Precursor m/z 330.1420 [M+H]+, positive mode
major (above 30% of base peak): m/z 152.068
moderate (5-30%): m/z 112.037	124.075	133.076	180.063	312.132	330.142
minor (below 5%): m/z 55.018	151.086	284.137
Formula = C15H18F3N3O2
Neutral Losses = H2O (water) to 312.132
Smiles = CCc1ccnc(C(=O)NC2CCCN(CC(F)(F)F)C2=O)c1
Instrument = Orbitrap ID-X
Collision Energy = NCE 30%
